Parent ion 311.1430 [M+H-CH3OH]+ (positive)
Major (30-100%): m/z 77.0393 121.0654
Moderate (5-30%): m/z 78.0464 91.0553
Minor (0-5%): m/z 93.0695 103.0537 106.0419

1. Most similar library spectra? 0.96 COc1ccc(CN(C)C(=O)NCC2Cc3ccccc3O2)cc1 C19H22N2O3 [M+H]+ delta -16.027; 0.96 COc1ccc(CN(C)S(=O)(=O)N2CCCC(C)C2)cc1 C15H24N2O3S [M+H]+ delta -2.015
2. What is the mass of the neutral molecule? 342.1613
3. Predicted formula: C16H26N2O4S
4. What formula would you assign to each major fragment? 121.0654 C8H9O+, 78.0464 C6H6+, 77.0393 C6H5+
5. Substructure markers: 121.0654 = methoxybenzyl, 91.0553 = benzyl/tropylium, 77.0393 = phenyl
6. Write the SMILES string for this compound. COCCS(=O)(=O)N1CCCN(Cc2ccc(OC)cc2)CC1
7. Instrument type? Bruker timsTOF Pro 2
8. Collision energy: 60 eV
9. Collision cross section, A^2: 168.9
